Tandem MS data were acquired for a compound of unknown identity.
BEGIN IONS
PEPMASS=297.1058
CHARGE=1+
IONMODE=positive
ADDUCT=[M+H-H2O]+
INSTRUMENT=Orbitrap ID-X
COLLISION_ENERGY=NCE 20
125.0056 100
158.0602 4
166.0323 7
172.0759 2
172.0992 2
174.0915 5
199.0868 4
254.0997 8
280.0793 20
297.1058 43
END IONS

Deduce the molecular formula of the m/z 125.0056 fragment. C6H5OS+. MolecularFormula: C17H18N2O2S. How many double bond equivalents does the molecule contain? 10. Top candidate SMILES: Cc1csc(C(=O)NCC(O)c2cn(C)c3ccccc23)c1.
